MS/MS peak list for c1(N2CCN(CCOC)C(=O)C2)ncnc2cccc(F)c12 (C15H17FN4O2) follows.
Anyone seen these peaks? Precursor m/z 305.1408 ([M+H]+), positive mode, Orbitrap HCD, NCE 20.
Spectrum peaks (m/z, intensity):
strong (>30%): 305.1407 [C15H18FN4O2+]
medium (5-30%): 102.0908 [C5H12NO+]
weak (<5%): 190.0772 [C10H9FN3+] 204.0564 [C10H7FN3O+] 273.1144 [C14H14FN4O+]
